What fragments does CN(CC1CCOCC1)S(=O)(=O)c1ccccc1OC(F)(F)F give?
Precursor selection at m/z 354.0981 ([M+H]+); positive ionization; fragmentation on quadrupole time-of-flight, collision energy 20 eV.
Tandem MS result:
m/z 81.0702=9 [C6H9+] 99.0807=100 [C6H11O+] 156.9955=2 [C6H5O3S+] 224.9836=7 [C7H4F3O3S+] 236.0202=5 256.0260=18 [C8H9F3NO3S+] 268.0259=28 [C9H9F3NO3S+] 354.0989=6 [C14H19F3NO4S+]
CCS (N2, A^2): 165.8
